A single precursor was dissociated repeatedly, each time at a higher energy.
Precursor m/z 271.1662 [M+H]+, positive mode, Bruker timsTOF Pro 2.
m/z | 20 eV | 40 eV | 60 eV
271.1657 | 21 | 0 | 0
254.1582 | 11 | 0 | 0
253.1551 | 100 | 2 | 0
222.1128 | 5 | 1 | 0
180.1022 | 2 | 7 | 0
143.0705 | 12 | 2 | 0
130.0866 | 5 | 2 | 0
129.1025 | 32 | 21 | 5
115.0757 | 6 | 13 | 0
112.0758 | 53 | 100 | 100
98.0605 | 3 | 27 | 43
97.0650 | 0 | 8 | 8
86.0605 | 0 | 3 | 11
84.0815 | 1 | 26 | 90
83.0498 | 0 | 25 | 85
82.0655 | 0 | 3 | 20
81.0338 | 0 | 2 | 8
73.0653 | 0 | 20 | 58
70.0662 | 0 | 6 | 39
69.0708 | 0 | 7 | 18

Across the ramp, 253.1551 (C13H21N2O3+) is the base peak at the low end and 112.0758 (C6H10NO+) at the high end.
Major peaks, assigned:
253.1551 C13H21N2O3+; 143.0705 C7H11O3+; 129.1025 C6H13N2O+; 115.0757 C6H11O2+; 112.0758 C6H10NO+; 98.0605 C5H8NO+; 86.0605 C4H8NO+; 84.0815 C5H10N+
What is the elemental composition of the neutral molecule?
C13H22N2O4
Any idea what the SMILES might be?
CN1CC(NC(=O)CC(C)(C)CC(=O)O)CCC1=O
What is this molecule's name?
3,3-dimethyl-4-[(1-methyl-6-oxopiperidin-3-yl)carbamoyl]butanoic acid
